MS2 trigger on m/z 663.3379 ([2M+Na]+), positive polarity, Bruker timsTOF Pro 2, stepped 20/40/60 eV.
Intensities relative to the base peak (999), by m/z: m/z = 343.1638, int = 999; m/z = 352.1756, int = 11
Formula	C17H24N2O4
